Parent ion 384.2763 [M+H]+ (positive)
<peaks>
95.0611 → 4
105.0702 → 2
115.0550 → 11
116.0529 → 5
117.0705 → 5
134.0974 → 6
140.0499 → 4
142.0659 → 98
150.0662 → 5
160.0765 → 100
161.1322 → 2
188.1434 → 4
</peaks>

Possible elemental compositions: C14H35ClFN9 (+0.6 ppm), C22H33N5O (+1.3 ppm), C22H41NS2 (+2.6 ppm), C20H38N3O2P (-3.0 ppm), C18H39ClFN3O2 (-6.4 ppm); 19 CHNOPSFCl formulas within 10 ppm. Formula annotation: C22H33N5O. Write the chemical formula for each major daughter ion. 160.0765 C10H10NO+; 150.0662 C7H8N3O+; 142.0659 C10H8N+; 134.0974 C9H12N+; 115.0550 C9H7+. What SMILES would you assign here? N(CC(c1cnn(C)c1)N(C)C)C(=O)N1CCc2ccc(C(C)(C)C)cc2C1. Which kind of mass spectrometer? Bruker timsTOF Pro 2. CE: 60 eV. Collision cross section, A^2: 209.3.
